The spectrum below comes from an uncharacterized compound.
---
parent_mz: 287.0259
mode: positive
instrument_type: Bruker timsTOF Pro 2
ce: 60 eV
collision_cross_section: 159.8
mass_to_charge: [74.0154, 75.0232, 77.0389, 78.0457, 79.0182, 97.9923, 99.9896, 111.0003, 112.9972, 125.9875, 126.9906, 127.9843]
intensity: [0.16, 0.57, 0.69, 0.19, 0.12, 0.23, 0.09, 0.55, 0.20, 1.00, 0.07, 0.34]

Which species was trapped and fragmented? [M+H]+. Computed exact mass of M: 286.0179. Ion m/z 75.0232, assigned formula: C6H3+. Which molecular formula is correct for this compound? C11H11ClN2O3S. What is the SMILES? COc1cc(S(=O)(=O)n2ccc(C)n2)ccc1Cl.
